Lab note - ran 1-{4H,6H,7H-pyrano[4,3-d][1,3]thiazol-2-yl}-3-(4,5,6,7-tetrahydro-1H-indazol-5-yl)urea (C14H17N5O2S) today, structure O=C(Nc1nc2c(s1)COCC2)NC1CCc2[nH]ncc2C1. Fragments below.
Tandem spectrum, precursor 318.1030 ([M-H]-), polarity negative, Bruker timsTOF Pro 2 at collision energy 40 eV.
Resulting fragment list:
>30%	125.0181
5-30%	83.9920; 150.9972
CCS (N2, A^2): 184.2
